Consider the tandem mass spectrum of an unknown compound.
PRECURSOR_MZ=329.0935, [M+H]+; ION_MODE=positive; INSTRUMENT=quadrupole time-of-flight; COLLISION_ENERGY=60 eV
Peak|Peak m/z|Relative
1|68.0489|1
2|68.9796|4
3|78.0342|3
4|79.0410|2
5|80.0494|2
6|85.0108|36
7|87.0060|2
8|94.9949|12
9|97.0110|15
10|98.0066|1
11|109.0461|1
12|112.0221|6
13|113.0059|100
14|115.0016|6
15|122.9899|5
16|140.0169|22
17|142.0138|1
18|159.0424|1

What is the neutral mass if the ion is [M+H]+? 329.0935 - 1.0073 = 328.0862 Da.
Even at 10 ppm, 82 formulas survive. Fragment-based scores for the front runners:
C10H13FN8O2S -1.2 ppm, 100%
C15H15F3N2OS +1.5 ppm, 100%
C12H16F4N2O2S -1.9 ppm, 100%
Coverage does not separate C15H15F3N2OS from C10H13FN8O2S; the formula is C15H15F3N2OS (+1.5 ppm, RDBE 8).
Subformula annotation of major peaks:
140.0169 C6H6NOS+, loss of C9H10F3N
122.9899 C6H3OS+, loss of C9H13F3N2
113.0059 C5H5OS+, loss of C10H11F3N2
112.0221 C5H6NS+, loss of C10H10F3NO
97.0110 C5H5S+, loss of C10H11F3N2O
94.9949 C5H3S+, loss of C10H13F3N2O
85.0108 C4H5S+, loss of C11H11F3N2O
Assign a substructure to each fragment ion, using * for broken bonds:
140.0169 *Cc1cc(C(N)=O)cs1
122.9899 *Cc1cc(C(*)=O)cs1
113.0059 *C(=O)c1csc(*)c1
97.0110 *Cc1cc(*)cs1
Formula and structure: C15H15F3N2OS; CN(Cc1ccc(C(F)(F)F)cc1)Cc1cc(C(N)=O)cs1
